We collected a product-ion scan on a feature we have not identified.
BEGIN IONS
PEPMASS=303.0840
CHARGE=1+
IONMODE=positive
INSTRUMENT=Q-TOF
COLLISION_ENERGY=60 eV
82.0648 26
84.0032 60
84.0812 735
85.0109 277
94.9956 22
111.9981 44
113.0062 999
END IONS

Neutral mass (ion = [M+H]+): 303.0840 - 1.0073 = 302.0767 Da.
Formula: C12H18N2O3S2, +2.8 ppm, RDBE 5 (one of 57 candidates at 10 ppm).
Proposed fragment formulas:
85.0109 C4H5S+, loss of C8H14N2O3S
84.0812 C5H10N+, loss of C7H9NO3S2; tetrahydropyridinium (piperidine type)
84.0032 C4H4S+, loss of C8H15N2O3S
Best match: N-[(5-methanesulfonylthiophen-2-yl)methyl]piperidine-3-carboxamide (C12H18N2O3S2), SMILES CS(=O)(=O)c1ccc(CNC(=O)C2CCCNC2)s1
